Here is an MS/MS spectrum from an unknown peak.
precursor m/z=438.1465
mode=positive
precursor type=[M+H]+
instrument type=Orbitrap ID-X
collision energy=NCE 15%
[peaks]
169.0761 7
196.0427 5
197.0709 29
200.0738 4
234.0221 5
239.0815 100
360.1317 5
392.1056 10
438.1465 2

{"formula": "C23H23N3O4S", "smiles": "C(C(=O)Nc1sc(C)c(C)c1C(=O)OCC)C1Nc2cccc3cccc(c23)NC1=O"}
